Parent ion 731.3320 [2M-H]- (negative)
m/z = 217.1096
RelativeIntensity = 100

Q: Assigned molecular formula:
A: C20H22N4O3
Q: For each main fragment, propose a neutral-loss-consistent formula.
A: 217.1096 C11H13N4O-
Q: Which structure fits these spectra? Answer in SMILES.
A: Cc1nc2c(cnn2C(C)C)cc1C(=O)NCC(C(=O)O)c1ccccc1
Q: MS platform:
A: Bruker timsTOF Pro 2
Q: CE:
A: 60 eV
Q: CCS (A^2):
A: 271.3
